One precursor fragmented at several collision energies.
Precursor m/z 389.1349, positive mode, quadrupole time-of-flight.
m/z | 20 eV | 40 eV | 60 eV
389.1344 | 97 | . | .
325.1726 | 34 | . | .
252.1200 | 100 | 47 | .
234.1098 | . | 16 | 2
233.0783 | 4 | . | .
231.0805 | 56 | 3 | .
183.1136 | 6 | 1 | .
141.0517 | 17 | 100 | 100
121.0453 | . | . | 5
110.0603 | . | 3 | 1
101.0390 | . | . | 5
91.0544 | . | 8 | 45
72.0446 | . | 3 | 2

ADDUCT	[M+H]+
FRAGMENTS	141.0517 C8H7F2+; 91.0544 C7H7+
FORMULA	C17H22F2N2O4S
SMILES	CN(C)C(=O)C1CC2OCCC2N1S(=O)(=O)Cc1ccc(C(F)F)cc1
